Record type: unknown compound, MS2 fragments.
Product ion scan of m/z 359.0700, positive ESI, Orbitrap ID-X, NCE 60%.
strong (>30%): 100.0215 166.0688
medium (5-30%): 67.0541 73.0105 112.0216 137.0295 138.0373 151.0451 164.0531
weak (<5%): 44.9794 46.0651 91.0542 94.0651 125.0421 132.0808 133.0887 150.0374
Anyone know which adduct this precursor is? [M+H]+. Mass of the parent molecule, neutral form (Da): 358.0621. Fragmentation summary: 166.0688 C9H12NS+, 100.0215 C4H6NS+, 67.0541 C5H7+. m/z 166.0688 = C9H12NS+. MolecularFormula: C15H16F2N2O2S2. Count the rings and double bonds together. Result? 8. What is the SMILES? Cc1csc(C2(NS(=O)(=O)c3c(F)cccc3F)CCCC2)n1.
